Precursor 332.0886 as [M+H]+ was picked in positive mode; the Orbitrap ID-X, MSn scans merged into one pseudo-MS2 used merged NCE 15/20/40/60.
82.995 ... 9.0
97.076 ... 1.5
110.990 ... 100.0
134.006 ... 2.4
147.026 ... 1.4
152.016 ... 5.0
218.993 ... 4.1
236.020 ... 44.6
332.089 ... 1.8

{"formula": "C16H17N3OS2", "precursor_ion": "C16H18N3OS2+", "fragments": "236.020 C11H10NOS2+, 110.990 C5H3OS+, 82.995 C4H3S+", "smiles": "s1cccc1C(CNC(=O)c1cccs1)n1nc(C)cc1C"}
